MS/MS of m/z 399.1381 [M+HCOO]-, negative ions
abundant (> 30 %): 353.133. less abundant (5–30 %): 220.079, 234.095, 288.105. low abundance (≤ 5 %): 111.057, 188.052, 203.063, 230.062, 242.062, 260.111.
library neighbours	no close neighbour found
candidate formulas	C18H24FO4P (+0.8 ppm), C9H22ClF3N6O3 (+1.4 ppm), C15H23ClN6S (+1.6 ppm), C17H20F2N2O4 (+2.2 ppm), C20H19F5 (-2.2 ppm); 77 CHNOPSFCl formulas within 10 ppm
formula	C17H20F2N2O4
precursor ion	C18H21F2N2O6-
fragments	353.133 C17H19F2N2O4-, 230.062 C13H9FNO2-, 188.052 C11H7FNO-, 111.057 C5H7N2O-
smiles	NC(=O)C1(O)CCN(C(=O)C2(c3ccc(F)cc3F)CCOCC2)C1
instrument	Bruker timsTOF Pro 2
collision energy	stepped 20/40/60 eV
ccs	181.8
